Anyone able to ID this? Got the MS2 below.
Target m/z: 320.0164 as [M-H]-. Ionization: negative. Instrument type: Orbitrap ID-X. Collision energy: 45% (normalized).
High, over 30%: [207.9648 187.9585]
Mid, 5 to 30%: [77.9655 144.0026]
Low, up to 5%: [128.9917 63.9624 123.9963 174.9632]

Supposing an [M-H]- ion, M works out to 320.0164 + 1.0073 = 321.0237 Da.
42 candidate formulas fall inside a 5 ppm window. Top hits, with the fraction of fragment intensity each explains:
C11H13FNO5PS +0.2 ppm, 100%
C12H13ClFNO4S -0.3 ppm, 100%
C7H10F3N3O6S -1.8 ppm, 100%
Tie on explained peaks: C12H13ClFNO4S vs C7H10F3N3O6S. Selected C12H13ClFNO4S at -0.3 ppm, RDBE 6.
Can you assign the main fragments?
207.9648 C6H4ClFNO2S-, loss of C6H8O2
174.9632 C6H4ClO2S-, loss of C6H8FNO2
128.9917 C6H3ClF-, loss of C6H9NO4S
77.9655 NO2S-, loss of C12H12ClFO2
63.9624 O2S-, loss of C12H12ClFNO2
These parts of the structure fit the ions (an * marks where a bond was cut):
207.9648 *NS(=O)(=O)c1ccc(Cl)cc1F
174.9632 *c1cc(Cl)ccc1S(*)(=O)=O
128.9917 *c1ccc(Cl)cc1F
77.9655 *NS(*)(=O)=O
The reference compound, C1C(NS(=O)(=O)c2ccc(Cl)cc2F)CCC1C(=O)O, has the formula C12H13ClFNO4S.
